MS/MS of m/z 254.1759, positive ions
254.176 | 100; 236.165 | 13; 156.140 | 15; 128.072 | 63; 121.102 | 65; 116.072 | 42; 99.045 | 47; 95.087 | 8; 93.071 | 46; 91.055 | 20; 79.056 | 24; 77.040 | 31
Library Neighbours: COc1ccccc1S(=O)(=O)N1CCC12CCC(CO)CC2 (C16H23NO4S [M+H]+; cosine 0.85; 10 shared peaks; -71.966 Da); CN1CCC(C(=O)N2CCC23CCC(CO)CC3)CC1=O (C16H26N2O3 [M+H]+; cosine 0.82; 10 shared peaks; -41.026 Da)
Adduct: [M+H]+
Candidate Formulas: C7H23N7OS (+0.6 ppm), C11H24FNO4 (-1.2 ppm), C14H23NO3 (+3.3 ppm), C9H24ClN5O (+6.7 ppm), C7H20FN7O2 (+9.4 ppm); 8 CHNOPSFCl formulas within 10 ppm
Formula: C14H23NO3
Fragments: 128.072 C6H10NO2+; 121.102 C9H13+; 116.072 C5H10NO2+; 99.045 C5H7O2+; 93.071 C7H9+
Smiles: O=C(C1CCOC1)N1CCC12CCC(CO)CC2
Name: [1-(oxolane-3-carbonyl)-1-azaspiro[3.5]nonan-7-yl]methanol
Instrument: Bruker timsTOF Pro 2
Collision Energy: 20/40/60 eV combined
Ccs: 158.9
